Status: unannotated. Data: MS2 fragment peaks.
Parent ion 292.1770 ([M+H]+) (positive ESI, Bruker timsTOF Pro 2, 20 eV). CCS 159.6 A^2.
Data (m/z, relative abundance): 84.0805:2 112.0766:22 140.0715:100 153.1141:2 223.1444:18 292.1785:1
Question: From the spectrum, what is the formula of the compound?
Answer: C14H21N5O2
Question: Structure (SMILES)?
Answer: O=C1CCCCN1CC(=O)N1CCCC1Cn1ccnn1
